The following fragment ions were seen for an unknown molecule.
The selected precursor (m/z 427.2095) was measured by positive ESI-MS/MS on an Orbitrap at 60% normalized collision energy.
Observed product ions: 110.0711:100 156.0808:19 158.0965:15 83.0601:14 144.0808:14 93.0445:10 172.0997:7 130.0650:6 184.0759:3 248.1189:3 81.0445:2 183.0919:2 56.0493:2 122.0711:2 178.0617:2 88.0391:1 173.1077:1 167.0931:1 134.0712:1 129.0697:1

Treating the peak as [M+H]+ leaves a neutral of 427.2095 - 1.0073 = 426.2022 Da.
65 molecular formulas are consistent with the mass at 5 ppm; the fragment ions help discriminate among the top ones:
C18H27FN6O5 -1.1 ppm, 100%
C21H26N6O4 +1.6 ppm, 100%
C19H31N4O5P -2.3 ppm, 99%
Candidate C21H26N6O4 preferred (+1.6 ppm, RDBE 12); candidates such as C18H27FN6O5 achieve the same coverage only with more heteroatom kinds.
Candidate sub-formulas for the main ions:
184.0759 C12H10NO+, loss of C9H17N5O3
172.0997 C11H12N2+, loss of C10H15N4O4
158.0965 C11H12N+, loss of C10H15N5O4
156.0808 C11H10N+, loss of C10H17N5O4
144.0808 C10H10N+, loss of C11H17N5O4
130.0650 C9H8N+, loss of C12H19N5O4; indolylmethyl (quinolinium)
110.0711 C5H8N3+, loss of C16H19N3O4; histidine immonium
93.0445 C5H5N2+, loss of C16H22N4O4
83.0601 C4H7N2+, loss of C17H20N4O4
Fragmentation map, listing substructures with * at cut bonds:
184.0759 *C(=O)C(*)Cc1c(C)[nH]c2ccccc12
172.0997 *NC(*)Cc1c(C)[nH]c2ccccc12
158.0965 *C(*)Cc1c(C)[nH]c2ccccc12
156.0808 *C(*)Cc1c(C)[nH]c2ccccc12
These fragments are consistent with His-[D-2-ME-Trp]-Ala, C21H26N6O4 (C(c1c(C)[nH]c2ccccc12)C(NC(=O)C(N)Cc1cnc[nH]1)C(=O)NC(C)C(=O)O).
Isomeric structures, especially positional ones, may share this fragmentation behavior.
